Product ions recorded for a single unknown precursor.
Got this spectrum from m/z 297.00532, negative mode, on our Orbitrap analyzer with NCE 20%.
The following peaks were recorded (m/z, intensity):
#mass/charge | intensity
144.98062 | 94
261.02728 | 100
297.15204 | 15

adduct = [M+Cl]-
neutral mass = 262.0356
formula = C9H11ClN2O5
smiles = O=c1[nH]c(=O)n(C2CC(O)C(CO)O2)cc1Cl
name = 5-Chloro-2'-deoxyuridine
